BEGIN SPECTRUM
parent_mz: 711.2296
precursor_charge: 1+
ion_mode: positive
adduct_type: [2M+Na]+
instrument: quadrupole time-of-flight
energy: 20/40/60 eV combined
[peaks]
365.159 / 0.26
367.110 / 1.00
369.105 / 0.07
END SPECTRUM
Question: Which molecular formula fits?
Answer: C15H21FN2O4S
